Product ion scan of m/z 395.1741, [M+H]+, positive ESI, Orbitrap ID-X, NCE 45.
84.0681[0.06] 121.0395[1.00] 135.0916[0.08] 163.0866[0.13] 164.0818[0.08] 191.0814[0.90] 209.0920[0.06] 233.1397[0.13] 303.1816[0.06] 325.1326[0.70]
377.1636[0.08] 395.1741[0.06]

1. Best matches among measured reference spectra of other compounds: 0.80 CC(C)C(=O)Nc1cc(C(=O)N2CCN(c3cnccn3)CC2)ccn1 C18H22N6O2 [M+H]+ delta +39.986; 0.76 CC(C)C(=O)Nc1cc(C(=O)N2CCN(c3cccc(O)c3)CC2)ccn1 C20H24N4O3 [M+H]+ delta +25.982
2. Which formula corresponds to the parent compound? C18H26N4O4S
3. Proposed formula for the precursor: C18H27N4O4S+
4. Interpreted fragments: 377.1636 C18H25N4O3S+; 325.1326 C14H21N4O3S+; 233.1397 C12H17N4O+; 191.0814 C10H11N2O2+; 164.0818 C8H10N3O+; 163.0866 C9H11N2O+; 135.0916 C8H11N2+; 121.0395 C6H5N2O+
5. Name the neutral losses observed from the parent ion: H2O (water) to 377.1636
6. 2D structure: CC(C)C(=O)Nc1cc(C(=O)N2CCN(C3CCS(=O)(=O)C3)CC2)ccn1
